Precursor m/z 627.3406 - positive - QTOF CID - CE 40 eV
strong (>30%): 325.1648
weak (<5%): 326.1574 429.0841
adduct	[2M+Na]+
formula	C16H22N4O2
